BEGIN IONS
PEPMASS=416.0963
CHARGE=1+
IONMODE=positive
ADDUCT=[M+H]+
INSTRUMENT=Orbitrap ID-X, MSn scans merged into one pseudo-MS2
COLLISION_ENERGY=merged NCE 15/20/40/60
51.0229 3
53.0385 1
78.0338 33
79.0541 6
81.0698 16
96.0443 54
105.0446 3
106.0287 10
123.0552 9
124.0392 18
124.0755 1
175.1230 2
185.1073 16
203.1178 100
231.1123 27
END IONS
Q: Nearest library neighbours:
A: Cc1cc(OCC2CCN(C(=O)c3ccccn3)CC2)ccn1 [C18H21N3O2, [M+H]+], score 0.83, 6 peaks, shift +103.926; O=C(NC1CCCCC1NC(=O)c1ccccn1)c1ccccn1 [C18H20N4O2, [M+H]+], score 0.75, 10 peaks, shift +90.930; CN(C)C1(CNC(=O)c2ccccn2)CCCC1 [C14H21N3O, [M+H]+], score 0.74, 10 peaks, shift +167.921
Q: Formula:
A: C20H22BrN3O2
Q: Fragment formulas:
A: 231.1123 C13H15N2O2+, 203.1178 C12H15N2O+, 78.0338 C5H4N+
Q: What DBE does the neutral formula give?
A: 11
Q: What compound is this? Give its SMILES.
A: Cc1ccc(NC(=O)C2(NC(=O)c3ccccn3)CCCCC2)cc1Br
Q: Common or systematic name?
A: N-{1-[(3-bromo-4-methylanilino)carbonyl]cyclohexyl}-2-pyridinecarboxamide
